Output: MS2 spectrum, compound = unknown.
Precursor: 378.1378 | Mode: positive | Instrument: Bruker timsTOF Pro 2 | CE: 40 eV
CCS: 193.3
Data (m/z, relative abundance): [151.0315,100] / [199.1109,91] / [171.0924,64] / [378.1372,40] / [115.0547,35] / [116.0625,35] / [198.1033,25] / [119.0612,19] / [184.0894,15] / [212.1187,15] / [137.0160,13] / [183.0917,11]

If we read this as [M+H]+, the neutral should be 378.1378 - 1.0073 = 377.1305 Da.
Q: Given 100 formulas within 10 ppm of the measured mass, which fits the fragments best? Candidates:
C18H21FN3O3P +0.2 ppm, 100%
C19H21ClFN3O2 -0.3 ppm, 100%
C17H17F2N5O3 +1.5 ppm, 100%
C22H20ClN3O +2.7 ppm, 100%
C21H20N3O2P +3.2 ppm, 100%
Coverage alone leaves C22H20ClN3O and C17H17F2N5O3 tied. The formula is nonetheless C22H20ClN3O (+2.7 ppm, RDBE 14).
Identify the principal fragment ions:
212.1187 C13H14N3+, loss of C9H7ClO
198.1033 C12H12N3+, loss of C10H9ClO
171.0924 C11H11N2+, loss of C11H10ClNO
151.0315 C9H8Cl+, loss of C13H13N3O
119.0612 C7H7N2+, loss of C15H14ClNO
116.0625 C9H8+, loss of C13H13ClN3O
115.0547 C9H7+, loss of C13H14ClN3O
For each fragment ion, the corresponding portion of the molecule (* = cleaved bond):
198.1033 *N1CC=C(c2ccnc3[nH]ccc23)CC1
151.0315 *C1(c2cccc(Cl)c2)CC1
119.0612 *c1ccnc2[nH]ccc12
116.0625 *c1cccc(C2(*)CC2)c1
Formula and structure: C22H20ClN3O; O=C(N1CC=C(c2ccnc3[nH]ccc23)CC1)C1(c2cccc(Cl)c2)CC1
Closely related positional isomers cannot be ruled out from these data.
